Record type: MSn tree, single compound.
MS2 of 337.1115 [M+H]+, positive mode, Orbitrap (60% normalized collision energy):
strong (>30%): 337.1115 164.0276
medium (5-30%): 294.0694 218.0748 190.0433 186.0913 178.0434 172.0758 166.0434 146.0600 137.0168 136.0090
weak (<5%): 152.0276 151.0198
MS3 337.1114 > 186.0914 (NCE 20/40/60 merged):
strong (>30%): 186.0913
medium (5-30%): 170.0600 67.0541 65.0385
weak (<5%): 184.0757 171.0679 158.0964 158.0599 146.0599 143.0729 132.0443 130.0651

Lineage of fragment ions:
C18H17N4OS+ -(C6H5N3S)-> C12H12NO+
Neutral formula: C18H16N4OS. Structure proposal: c1ccc2oc(C3CCCN(c4nc5cnccc5s4)C3)nc2c1.
